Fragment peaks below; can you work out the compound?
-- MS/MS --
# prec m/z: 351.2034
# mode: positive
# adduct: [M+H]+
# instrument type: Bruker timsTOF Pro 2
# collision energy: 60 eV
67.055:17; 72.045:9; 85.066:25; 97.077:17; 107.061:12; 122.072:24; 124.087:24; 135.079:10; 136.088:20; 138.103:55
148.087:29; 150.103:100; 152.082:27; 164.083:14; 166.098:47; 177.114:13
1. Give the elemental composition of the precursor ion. C17H27N4O4+
2. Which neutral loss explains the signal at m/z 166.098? C9H15NO3
3. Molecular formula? C17H26N4O4
4. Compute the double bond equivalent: 7
5. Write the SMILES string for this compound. C(=O)(COCC1CCCO1)N1CCOC(c2ccnc(N(C)C)n2)C1
